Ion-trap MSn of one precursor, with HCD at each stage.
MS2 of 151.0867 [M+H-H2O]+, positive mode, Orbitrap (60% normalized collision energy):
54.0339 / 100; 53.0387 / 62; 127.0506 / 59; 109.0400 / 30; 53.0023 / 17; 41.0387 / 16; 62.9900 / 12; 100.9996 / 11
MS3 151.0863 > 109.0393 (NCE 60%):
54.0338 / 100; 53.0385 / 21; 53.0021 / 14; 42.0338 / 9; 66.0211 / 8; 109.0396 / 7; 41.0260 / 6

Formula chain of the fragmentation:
C8H11N2O+ -(C3H6)-> C5H5N2O+
1. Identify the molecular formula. C8H12N2O2
2. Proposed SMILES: c1(C)cc(C(=O)O)nn1C(C)C
